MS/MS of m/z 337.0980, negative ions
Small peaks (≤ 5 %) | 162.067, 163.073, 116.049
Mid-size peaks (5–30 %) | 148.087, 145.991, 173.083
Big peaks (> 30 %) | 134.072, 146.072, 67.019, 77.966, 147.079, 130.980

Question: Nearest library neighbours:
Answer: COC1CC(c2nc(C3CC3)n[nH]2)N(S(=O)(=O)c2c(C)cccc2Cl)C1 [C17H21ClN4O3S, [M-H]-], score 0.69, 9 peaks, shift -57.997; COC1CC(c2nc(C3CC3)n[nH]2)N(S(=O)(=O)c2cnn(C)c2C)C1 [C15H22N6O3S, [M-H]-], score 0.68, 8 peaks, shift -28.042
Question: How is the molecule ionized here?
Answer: [M-H]-
Question: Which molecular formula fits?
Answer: C14H18N4O4S
Question: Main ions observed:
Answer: 146.072 C8H8N3-, 134.072 C7H8N3-, 130.980 C4H3O3S-, 77.966 NO2S-, 67.019 C4H3O-
Question: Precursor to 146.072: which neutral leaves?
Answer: C6H9NO4S
Question: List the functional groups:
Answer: methoxy, sulfonamide, pyrrolidine, furan
Question: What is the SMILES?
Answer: COC1CC(c2nc(C3CC3)n[nH]2)N(S(=O)(=O)c2ccco2)C1
Question: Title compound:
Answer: 3-cyclopropyl-5-[(2S,4R)-1-(furan-2-sulfonyl)-4-methoxypyrrolidin-2-yl]-1H-1,2,4-triazole
Question: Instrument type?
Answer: Bruker timsTOF Pro 2
Question: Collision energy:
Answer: 60 eV
Question: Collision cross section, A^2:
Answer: 171.9
